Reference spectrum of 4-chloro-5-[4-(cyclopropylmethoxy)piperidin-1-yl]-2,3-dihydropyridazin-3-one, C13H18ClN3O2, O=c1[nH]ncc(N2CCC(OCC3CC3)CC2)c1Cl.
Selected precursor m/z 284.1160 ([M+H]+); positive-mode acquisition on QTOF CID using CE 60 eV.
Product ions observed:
- >30%: 158.012
- 5-30%: 87.995, 95.024, 122.036, 123.043, 129.994, 131.001, 144.009, 150.067, 172.028
- <5%: 74.988, 103.007, 145.004, 176.082, 184.027, 230.069
